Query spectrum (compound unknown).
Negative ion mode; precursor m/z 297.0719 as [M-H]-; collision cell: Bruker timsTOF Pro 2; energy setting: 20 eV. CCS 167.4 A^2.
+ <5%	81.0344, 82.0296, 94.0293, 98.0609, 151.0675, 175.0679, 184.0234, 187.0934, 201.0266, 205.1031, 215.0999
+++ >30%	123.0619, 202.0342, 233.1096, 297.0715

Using [M-H]-, the arithmetic 297.0719 + 1.0073 gives 298.0792 Da for M.
Accurate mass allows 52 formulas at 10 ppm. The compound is C13H15FN2O3S (+1.5 ppm, 7 rings plus double bonds).
Given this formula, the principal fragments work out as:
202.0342 C8H9FNO2S-, loss of C5H5NO
201.0266 C8H8FNO2S-, loss of C5H6NO
123.0619 C8H8F-, loss of C5H6N2O3S
98.0609 C5H8NO-, loss of C8H6FNO2S
Identified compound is N-[(4-fluoro-3-methylphenyl)methyl]-1-(4-methyl-1,2-oxazol-3-yl)methanesulfonamide; C13H15FN2O3S; Cc1cc(CNS(=O)(=O)Cc2nocc2C)ccc1F
